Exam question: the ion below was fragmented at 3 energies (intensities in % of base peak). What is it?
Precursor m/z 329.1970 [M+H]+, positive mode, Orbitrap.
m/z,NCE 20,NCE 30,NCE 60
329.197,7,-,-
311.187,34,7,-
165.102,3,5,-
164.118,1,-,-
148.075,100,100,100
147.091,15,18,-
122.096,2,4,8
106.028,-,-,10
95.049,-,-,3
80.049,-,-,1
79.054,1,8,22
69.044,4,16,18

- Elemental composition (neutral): C18H24N4O2
- Please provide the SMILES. O=C(NC1CC(Cn2cccn2)CC1O)c1cc2n(c1)CCCC2
